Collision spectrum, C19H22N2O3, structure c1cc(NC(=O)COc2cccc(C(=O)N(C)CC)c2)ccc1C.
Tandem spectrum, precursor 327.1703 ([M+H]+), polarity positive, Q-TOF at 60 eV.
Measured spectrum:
abundant, > 30 %: 77.039, 79.055, 91.055, 93.034, 105.034, 105.071, 120.082, 121.029, 148.077, 167.074
less abundant, 5–30 %: 93.071
